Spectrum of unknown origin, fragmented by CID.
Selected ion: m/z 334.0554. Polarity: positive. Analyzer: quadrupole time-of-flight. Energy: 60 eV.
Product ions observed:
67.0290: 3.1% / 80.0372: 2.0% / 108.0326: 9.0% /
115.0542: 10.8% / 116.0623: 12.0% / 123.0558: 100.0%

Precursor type [M+H]+; M(neutral) = 334.0554 - 1.0073 = 333.0481 Da.
Allowing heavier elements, C15H16BrN3O fits at +1.3 ppm (RDBE 9).
Fragment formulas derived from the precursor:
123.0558 C6H7N2O+, loss of C9H10BrN
116.0623 C9H8+, loss of C6H9BrN3O
115.0542 C9H7+, loss of C6H10BrN3O
108.0326 C5H4N2O+, loss of C10H13BrN
67.0290 C3H3N2+, loss of C12H14BrNO
Structural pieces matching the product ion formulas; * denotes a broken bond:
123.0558 *C(=O)c1cc(CC)n[nH]1
116.0623 *c1cccc(C2CC2*)c1
115.0542 *c1cccc(C2CC2*)c1
108.0326 *Cc1cc(C(*)=O)[nH]n1
Identified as N-[(1R,2S)-2-(3-bromophenyl)cyclopropyl]-3-ethyl-1H-pyrazole-5-carboxamide (C15H16BrN3O); SMILES: CCc1cc(C(=O)NC2CC2c2cccc(Br)c2)[nH]n1
Isomers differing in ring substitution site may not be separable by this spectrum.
